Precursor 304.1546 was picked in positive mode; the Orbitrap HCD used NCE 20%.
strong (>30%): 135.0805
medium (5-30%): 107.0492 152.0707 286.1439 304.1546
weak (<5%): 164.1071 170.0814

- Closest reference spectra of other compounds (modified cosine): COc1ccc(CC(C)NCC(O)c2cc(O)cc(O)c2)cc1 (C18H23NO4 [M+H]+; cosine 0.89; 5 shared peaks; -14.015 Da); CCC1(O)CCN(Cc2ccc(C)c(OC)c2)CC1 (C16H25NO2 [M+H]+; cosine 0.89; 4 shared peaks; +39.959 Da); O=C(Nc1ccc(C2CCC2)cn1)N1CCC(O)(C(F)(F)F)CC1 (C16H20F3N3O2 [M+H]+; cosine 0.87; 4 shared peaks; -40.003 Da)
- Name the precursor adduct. [M+H]+
- Neutral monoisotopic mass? 303.1471
- What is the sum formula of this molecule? C17H21NO4
- Which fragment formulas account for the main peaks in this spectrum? 286.1439 C17H20NO3+; 152.0707 C8H10NO2+; 135.0805 C9H11O+; 107.0492 C7H7O+
- Can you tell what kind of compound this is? Benzene and substituted derivatives / Phenethylamines
- What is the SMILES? CC(Cc1ccc(O)cc1)NCC(O)c1cc(O)cc(O)c1
- Putative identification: fenoterol
